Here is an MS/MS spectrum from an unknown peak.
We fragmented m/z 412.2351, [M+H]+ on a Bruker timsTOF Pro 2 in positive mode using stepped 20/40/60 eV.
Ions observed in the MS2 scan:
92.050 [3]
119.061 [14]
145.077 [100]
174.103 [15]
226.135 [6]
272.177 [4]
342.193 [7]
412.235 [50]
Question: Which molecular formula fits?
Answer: C22H29N5O3
Question: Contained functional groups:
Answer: tertiary amine; pyridine; piperidine; imidazole
Question: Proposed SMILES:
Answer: CCOC1(c2nc(C3CCCO3)no2)CCN(Cc2cn3cc(C)ccc3n2)CC1
